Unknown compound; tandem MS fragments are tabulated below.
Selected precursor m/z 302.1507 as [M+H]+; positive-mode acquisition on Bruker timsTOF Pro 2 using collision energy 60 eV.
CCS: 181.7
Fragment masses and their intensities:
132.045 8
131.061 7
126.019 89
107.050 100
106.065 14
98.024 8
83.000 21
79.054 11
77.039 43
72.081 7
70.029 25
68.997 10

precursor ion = C16H20N3O3+
diagnostic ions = 77.039 = phenyl
formula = C16H19N3O3
rdbe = 9
smiles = COc1cc(C(=O)Nc2ccc(CN3CCCC3)cc2)on1
